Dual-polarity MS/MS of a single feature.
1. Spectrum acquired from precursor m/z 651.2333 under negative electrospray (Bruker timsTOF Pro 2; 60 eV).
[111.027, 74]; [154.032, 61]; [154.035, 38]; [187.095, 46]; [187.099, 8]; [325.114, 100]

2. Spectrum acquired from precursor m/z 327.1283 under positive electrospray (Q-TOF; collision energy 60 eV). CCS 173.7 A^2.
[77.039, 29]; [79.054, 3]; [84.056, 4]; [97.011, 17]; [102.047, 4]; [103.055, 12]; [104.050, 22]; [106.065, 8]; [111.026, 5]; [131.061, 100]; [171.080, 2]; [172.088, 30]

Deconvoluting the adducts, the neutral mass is 326.1203 from 651.2333 as [2M-H]-, 326.1210 from 327.1283 as [M+H]+.
Question: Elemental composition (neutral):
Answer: C17H18N4OS
Question: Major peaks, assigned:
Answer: from the [M+H]+ precursor, 172.088 C10H10N3+; 106.065 C7H8N+; 104.050 C7H6N+; 97.011 C5H5S+; 77.039 C6H5+
Question: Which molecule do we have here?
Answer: N-[(5-methyl-1H-1,2,4-triazol-3-yl)(phenyl)methyl]-3-(thiophen-3-yl)propanamide
Question: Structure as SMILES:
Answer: Cc1nc(C(NC(=O)CCc2ccsc2)c2ccccc2)n[nH]1
